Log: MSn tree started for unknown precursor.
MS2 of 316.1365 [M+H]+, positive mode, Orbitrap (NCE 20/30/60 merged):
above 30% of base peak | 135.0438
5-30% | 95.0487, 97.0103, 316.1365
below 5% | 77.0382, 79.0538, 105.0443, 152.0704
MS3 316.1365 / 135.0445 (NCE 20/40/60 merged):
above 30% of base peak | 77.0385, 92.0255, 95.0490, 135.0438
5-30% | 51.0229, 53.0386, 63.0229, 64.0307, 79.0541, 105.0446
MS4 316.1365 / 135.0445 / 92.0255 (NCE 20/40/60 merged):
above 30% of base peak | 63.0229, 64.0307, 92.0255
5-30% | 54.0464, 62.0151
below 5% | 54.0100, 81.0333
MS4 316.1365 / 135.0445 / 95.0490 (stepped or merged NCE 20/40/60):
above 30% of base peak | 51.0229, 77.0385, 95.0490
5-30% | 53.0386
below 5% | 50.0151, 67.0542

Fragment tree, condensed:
C18H22NO2S+, minus C10H15NS gives C8H7O2+, minus C2H3O gives C6H4O+
C18H22NO2S+, minus C10H15NS gives C8H7O2+, minus C2O gives C6H7O+
1. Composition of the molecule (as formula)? C18H21NO2S
2. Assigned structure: COc1ccccc1C(=O)NCC1(c2ccsc2)CCCC1
